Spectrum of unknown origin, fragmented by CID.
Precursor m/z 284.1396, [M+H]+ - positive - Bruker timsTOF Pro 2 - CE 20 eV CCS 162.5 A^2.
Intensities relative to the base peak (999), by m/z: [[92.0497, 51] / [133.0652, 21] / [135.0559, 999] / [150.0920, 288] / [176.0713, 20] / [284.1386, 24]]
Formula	C16H17N3O2
Smiles	c12ccccc1OCCN(C(=O)NCc1ccccn1)C2
